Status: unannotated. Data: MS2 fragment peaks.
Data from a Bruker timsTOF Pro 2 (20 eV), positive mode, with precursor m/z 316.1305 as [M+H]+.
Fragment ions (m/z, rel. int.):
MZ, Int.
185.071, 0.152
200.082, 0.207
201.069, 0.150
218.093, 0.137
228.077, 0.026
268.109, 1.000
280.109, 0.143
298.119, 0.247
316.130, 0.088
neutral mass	315.1219
precursor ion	C16H18N3O4+
fragments	298.119 C16H16N3O3+, 280.109 C16H14N3O2+, 268.109 C15H14N3O2+, 200.082 C11H10N3O+, 185.071 C11H9N2O+
formula	C16H17N3O4
smiles	c1(-n2ccc(C(=O)O)n2)cccc(CNC(=O)C2CCOC2)c1
